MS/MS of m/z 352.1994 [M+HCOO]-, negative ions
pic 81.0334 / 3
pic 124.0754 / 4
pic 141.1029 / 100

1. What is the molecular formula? C15H25N5O2
2. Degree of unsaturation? 6
3. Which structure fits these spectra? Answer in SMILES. CC1CCC(C(N)=O)CN1C(=O)Nc1cnn(C(C)(C)C)c1
4. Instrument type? Bruker timsTOF Pro 2
5. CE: 60 eV
6. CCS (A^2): 190.9
